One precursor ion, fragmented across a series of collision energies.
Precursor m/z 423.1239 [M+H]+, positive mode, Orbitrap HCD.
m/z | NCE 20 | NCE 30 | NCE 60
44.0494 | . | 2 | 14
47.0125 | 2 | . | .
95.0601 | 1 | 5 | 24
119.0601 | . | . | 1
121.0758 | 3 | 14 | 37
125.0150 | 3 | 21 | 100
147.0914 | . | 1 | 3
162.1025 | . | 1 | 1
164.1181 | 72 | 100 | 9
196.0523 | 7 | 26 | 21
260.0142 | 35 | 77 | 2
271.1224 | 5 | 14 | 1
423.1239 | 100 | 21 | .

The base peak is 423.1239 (C19H24ClN4O3S+) when the collision energy is low and 125.0150 (C7H6Cl+) when it is high.
formula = C19H23ClN4O3S
smiles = O=C(Cc1ccccc1Cl)NCCS(=O)(=O)N1CCN(c2ccccn2)CC1
